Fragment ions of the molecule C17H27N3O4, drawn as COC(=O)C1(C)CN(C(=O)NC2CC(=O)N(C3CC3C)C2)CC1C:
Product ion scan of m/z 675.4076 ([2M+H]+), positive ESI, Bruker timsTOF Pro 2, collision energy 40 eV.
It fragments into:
strong [above 30% of base peak]	338.206 138.092
medium [5-30%]	306.181 201.124 184.096
weak [below 5%]	242.117 158.117
CCS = 250.3
